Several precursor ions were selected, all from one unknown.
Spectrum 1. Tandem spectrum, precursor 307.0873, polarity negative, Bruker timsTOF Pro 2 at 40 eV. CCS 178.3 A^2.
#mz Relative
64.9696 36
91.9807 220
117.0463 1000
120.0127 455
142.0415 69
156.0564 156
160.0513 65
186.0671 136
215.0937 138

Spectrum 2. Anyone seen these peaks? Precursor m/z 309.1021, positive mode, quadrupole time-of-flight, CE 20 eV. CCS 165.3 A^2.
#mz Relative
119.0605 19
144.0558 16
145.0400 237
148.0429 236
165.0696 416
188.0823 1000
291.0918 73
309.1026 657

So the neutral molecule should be 308.0946 from 307.0873 as [M-H]-; 308.0948 from 309.1021 as [M+H]+.
- Neutral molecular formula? C13H16N4O3S
- Fragmentation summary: from the [M+H]+ precursor, 291.0918 C13H15N4O2S+; 188.0823 C10H10N3O+; 148.0429 C5H10NO2S+; 145.0400 C8H5N2O+
- Structure, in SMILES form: O=C(NCCN1CCCS1(=O)=O)c1n[nH]c2ccccc12
- Which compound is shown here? N-[2-(1,1-dioxo-1lambda6,2-thiazolidin-2-yl)ethyl]-1H-indazole-3-carboxamide
